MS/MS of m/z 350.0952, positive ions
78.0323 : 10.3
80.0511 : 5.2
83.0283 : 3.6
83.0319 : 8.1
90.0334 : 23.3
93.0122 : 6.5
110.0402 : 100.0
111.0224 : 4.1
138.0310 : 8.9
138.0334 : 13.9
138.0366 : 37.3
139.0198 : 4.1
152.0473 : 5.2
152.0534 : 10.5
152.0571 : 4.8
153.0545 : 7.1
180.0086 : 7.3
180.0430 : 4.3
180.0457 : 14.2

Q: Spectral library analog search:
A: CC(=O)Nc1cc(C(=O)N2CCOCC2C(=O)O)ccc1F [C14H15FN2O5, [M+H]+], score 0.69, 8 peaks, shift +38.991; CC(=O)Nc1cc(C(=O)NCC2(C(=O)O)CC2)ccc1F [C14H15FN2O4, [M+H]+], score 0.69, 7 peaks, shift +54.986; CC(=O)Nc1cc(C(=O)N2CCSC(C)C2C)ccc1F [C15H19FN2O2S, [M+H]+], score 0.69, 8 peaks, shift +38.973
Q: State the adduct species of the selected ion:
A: [M+H]+
Q: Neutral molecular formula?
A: C16H16FN3O3S
Q: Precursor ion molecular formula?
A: C16H17FN3O3S+
Q: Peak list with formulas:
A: 180.0457 C9H7FNO2+, 138.0366 C7H8NS+, 110.0402 C6H5FN+, 90.0334 C6H4N+
Q: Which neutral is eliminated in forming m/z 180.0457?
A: C7H10N2OS
Q: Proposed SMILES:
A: CC(=O)Nc1cc(C(=O)Nc2sc(C)c(C)c2C(N)=O)ccc1F
Q: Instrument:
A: Bruker timsTOF Pro 2
Q: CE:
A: 60 eV
